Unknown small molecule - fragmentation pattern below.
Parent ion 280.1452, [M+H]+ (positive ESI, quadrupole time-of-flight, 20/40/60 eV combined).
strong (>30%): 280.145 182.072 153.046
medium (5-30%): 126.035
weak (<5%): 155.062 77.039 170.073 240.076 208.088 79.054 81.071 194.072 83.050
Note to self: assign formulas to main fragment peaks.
182.072 C11H8N3+; 155.062 C10H7N2+; 153.046 C10H5N2+; 126.035 C9H4N+
Neutral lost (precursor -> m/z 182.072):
C6H10O
Can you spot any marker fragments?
77.039 = phenyl
Proposed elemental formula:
C17H17N3O
Calc. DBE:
11
Groups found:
aniline nitrogen; nitrile; benzene ring; pyridine; pyrrolidine
Proposed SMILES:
O1CCC2(CCN(c3cc(C#N)c4ccccc4n3)C2)C1
Title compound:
2-{2-oxa-7-azaspiro[4.4]nonan-7-yl}quinoline-4-carbonitrile
